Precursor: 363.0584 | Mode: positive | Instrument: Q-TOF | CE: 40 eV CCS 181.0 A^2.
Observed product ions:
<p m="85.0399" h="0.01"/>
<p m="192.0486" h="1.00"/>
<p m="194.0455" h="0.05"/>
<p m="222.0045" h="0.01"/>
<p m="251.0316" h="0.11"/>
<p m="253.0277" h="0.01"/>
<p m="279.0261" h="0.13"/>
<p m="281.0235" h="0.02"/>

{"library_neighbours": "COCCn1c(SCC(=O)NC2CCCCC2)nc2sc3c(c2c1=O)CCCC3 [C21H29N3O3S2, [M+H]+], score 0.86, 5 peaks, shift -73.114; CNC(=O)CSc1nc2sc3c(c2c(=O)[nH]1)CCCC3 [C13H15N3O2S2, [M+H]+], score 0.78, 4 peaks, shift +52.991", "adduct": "[M+H]+", "formula": "C15H14N4O3S2", "rdbe": "11", "smiles": "n1c(SCC(=O)Nc2ccon2)[nH]c(=O)c2c3c(sc12)CCCC3"}
